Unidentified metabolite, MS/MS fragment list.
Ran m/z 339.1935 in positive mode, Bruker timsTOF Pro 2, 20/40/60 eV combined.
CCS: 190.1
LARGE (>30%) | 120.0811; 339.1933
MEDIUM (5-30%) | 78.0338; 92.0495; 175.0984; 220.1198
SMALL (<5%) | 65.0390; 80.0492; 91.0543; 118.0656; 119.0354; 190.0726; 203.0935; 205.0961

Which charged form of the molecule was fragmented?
[M+H]+
Monoisotopic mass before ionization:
338.1855
Molecular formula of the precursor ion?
C18H23N6O+
Assigned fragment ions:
220.1198 C10H14N5O+; 175.0984 C9H11N4+; 120.0811 C8H10N+; 118.0656 C8H8N+; 92.0495 C6H6N+; 78.0338 C5H4N+
Write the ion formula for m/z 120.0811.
C8H10N+
Formula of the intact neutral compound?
C18H22N6O
Rings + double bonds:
11
SMILES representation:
CCC(NC(=O)c1cc(C(C)(C)C)n2ncnc2n1)c1ccccn1
Chemical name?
7-tert-butyl-N-[(1S)-1-(pyridin-2-yl)propyl]-[1,2,4]triazolo[1,5-a]pyrimidine-5-carboxamide
